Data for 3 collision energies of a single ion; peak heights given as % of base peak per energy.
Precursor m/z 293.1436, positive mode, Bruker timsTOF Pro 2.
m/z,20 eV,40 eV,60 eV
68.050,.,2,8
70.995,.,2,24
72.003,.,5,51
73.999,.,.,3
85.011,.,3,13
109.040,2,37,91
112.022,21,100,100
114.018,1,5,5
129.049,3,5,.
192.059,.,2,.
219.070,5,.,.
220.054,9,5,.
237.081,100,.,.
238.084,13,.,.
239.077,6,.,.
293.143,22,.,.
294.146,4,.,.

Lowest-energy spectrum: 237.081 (C10H13N4OS+) on top. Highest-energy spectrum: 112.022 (C5H6NS+) on top.
{"adduct": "[M+H]+", "fragments": "237.081 C10H13N4OS+, 112.022 C5H6NS+, 109.040 C5H5N2O+", "formula": "C14H20N4OS", "smiles": "Cc1csc(CNC(=O)c2cc(C)n(C(C)(C)C)n2)n1"}
